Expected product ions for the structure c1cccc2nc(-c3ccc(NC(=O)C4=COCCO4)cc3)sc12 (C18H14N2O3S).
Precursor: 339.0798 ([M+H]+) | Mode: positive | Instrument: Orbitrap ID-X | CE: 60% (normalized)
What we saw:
mz,intensity
109.0106,10
113.0233,4
118.0526,4
199.0452,7
200.0529,3
210.0375,2
225.0486,4
226.0561,100
227.0639,61
228.0479,26
237.0483,6
253.0430,41
255.0587,98
283.0538,53
311.0487,7
